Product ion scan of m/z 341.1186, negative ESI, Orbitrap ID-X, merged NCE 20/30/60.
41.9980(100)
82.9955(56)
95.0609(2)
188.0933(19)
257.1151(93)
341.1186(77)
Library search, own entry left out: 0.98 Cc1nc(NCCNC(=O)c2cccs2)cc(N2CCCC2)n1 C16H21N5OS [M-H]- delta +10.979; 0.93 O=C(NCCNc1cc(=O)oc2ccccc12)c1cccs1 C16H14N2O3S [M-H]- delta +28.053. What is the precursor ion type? [M-H]-. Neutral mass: 342.1263. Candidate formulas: C16H18N6OS (-1.2 ppm), C10H21Cl2FN8 (+2.5 ppm), C11H21F2N4O4P (-2.8 ppm), C18H18F4O2 (+4.6 ppm); 38 CHNOPSFCl formulas within 5 ppm. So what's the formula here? C16H18N6OS. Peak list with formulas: 257.1151 C12H13N6O-; 188.0933 C9H10N5-; 82.9955 C4H3S-; 41.9980 CNO-. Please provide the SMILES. Cc1cc(C)n(-c2ccc(NCCNC(=O)c3cccs3)nn2)n1.
